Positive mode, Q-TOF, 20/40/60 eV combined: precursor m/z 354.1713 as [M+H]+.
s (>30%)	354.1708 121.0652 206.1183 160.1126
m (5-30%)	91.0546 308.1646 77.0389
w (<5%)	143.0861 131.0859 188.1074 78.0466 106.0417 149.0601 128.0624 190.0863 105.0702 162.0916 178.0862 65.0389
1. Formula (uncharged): C21H23NO4
2. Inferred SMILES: COc1cccc(CC(=O)N2CCC(C(=O)O)(c3ccccc3)CC2)c1
